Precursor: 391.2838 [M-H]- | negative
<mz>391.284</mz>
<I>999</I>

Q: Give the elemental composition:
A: C24H40O4
Q: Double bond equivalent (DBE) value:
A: 5
Q: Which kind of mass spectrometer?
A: Orbitrap ID-X
Q: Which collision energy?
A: NCE 20%
